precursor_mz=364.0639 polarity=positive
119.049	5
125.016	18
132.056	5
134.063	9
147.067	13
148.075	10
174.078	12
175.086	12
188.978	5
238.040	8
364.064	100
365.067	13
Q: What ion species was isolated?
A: [M+H]+
Q: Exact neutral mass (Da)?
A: 363.0557
Q: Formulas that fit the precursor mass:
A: C15H14ClN5O2S (+2.6 ppm), C10H14ClF4N5OS (+6.2 ppm), C18H16ClFNO2P (-6.9 ppm), C13H13F3N3O4P (-8.1 ppm), C9H10F5N5O5 (-9.9 ppm); 127 CHNOPSFCl formulas within 10 ppm
Q: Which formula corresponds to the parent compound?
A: C15H14ClN5O2S
Q: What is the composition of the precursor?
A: C15H15ClN5O2S+
Q: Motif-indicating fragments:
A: 125.016 = chlorobenzyl
Q: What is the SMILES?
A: Cc1ccc(S(=O)(=O)Nc2nccc(-c3cnn(C)c3)n2)c(Cl)c1
Q: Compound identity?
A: 2-chloro-4-methyl-N-[4-(1-methyl-1H-pyrazol-4-yl)pyrimidin-2-yl]benzene-1-sulfonamide
Q: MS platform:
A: Bruker timsTOF Pro 2
Q: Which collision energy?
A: 20/40/60 eV combined
Q: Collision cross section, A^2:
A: 182.4
